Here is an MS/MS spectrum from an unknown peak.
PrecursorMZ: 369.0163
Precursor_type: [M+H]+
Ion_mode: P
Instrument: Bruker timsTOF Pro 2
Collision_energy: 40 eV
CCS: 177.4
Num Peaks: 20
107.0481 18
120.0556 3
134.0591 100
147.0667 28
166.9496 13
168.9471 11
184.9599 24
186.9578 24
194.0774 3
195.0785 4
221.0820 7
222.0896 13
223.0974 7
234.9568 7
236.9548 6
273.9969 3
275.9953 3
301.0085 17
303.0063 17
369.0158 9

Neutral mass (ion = [M+H]+): 369.0163 - 1.0073 = 368.0090 Da.
Allowing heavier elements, C14H11BrF2N4O fits at +1.6 ppm (RDBE 10).
Interpreting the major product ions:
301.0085 C13H10BrN4+, loss of CH2F2O
234.9568 C8H6BrF2O+, loss of C6H6N4
223.0974 C13H11N4+, loss of CHBrF2O
222.0896 C13H10N4+, loss of CH2BrF2O
221.0820 C13H9N4+, loss of CH3BrF2O
184.9599 C7H6BrO+, loss of C7H6F2N4
166.9496 C7H4Br+, loss of C7H8F2N4O
147.0667 C7H7N4+, loss of C7H5BrF2O
107.0481 C7H7O+, loss of C7H5BrF2N4; hydroxybenzyl
Structural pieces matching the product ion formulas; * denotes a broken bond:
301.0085 *c1ccc(CNc2cnc3[nH]ncc3c2)cc1Br
234.9568 *Cc1ccc(OC(F)F)c(Br)c1
223.0974 *c1ccc(CNc2cnc3[nH]ncc3c2)cc1*
222.0896 *c1ccc(CNc2cnc3[nH]ncc3c2)cc1*
These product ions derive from c1nc2[nH]ncc2cc1NCc1ccc(OC(F)F)c(Br)c1, molecular formula C14H11BrF2N4O.
